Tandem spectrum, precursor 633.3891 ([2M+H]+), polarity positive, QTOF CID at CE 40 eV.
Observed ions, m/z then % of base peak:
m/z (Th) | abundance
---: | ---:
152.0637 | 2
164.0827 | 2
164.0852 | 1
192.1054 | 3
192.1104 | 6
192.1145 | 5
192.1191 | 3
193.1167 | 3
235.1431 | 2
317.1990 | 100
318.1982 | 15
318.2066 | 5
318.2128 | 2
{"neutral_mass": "316.1899", "formula": "C17H24N4O2", "smiles": "Cc1n[nH]cc1C1CCN(C(=O)c2cc(C(C)(C)C)on2)CC1", "name": "1-(5-tert-butyl-1,2-oxazole-3-carbonyl)-4-(3-methyl-1H-pyrazol-4-yl)piperidine"}
